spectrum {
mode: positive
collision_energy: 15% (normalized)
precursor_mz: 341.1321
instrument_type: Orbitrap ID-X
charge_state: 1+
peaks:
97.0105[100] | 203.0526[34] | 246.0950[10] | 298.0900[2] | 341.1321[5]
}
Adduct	[M+H]+
Formula	C19H20N2O2S
Smiles	c1cc(CNCCOc2ccccn2)ccc1OCc1cccs1
